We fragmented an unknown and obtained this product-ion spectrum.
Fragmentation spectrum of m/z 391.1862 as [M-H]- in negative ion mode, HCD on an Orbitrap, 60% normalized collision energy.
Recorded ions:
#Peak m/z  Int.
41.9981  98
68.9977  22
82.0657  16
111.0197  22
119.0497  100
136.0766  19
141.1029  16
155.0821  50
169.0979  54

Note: [M-H]- assumed; M = 391.1862 + 1.0073 = 392.1935 Da.
Candidates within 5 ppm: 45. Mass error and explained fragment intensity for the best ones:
C14H29N6O5P -0.6 ppm, 100%
C20H28N2O6 -3.2 ppm, 100%
C16H24N8O4 +3.6 ppm, 100%
Same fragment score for C20H28N2O6 and C16H24N8O4; reported formula C20H28N2O6 (error -3.2 ppm, RDBE 8).
Fragment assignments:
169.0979 C8H13N2O2-, loss of C12H14O4
155.0821 C7H11N2O2-, loss of C13H16O4
136.0766 C8H10NO-, loss of C12H17NO5
119.0497 C8H7O-, loss of C12H20N2O5
82.0657 C5H8N-, loss of C15H19NO6
68.9977 C3HO2-, loss of C17H26N2O4
41.9981 CNO-, loss of C19H27NO5; cyanate
Proposed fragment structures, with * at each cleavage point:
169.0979 *CNC(=O)C(CC(C)C)NC(*)=O
155.0821 *NC(=O)C(CC(C)C)NC(*)=O
136.0766 *NCCc1ccc(O)cc1
119.0497 *CCc1ccc(O)cc1
Pretty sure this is JPM-OEt, C20H28N2O6, SMILES CCOC(=O)C1OC1C(=O)NC(CC(C)C)C(=O)NCCc1ccc(O)cc1.
